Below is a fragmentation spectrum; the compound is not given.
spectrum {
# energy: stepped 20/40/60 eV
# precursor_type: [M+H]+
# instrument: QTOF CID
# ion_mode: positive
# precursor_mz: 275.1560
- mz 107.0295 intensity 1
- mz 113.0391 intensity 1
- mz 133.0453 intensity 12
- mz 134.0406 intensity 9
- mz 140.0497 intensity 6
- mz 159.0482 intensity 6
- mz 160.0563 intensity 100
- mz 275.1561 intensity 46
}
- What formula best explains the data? C16H19FN2O
- Annotation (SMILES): c12cccnc1c(CN1CCC(CO)CC1)ccc2F
